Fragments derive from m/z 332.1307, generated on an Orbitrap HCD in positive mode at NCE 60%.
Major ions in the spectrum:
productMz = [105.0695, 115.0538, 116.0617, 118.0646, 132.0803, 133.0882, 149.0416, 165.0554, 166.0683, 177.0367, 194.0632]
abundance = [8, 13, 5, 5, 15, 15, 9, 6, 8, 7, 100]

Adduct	[M+H]+
Formula	C18H21NO3S
Smiles	c1cc(OC)c(OC)c(C(=O)c2c(N)sc3c2CCC(C)C3)c1
